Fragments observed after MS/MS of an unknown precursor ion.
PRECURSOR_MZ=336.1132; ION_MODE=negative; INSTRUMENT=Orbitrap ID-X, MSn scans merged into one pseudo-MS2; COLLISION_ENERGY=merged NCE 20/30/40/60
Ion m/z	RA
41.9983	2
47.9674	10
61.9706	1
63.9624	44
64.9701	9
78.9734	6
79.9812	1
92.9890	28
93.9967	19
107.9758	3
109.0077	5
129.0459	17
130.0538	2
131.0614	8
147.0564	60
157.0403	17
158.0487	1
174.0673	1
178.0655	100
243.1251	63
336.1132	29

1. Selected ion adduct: [M-H]-
2. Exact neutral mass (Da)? 337.1209
3. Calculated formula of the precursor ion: C14H18N5O3S-
4. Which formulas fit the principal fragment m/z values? 243.1251 C13H15N4O-; 178.0655 C5H12N3O2S-; 129.0459 C8H5N2-; 93.9967 CH4NO2S-; 92.9890 CH3NO2S-; 64.9701 HO2S-; 63.9624 O2S-; 47.9674 OS-
5. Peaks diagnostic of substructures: 41.9983 = cyanate
6. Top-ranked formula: C14H19N5O3S
7. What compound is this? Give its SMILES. C(=O)(Cc1c[nH]c2ncccc12)N1CCN(S(=O)(=O)NC)CC1
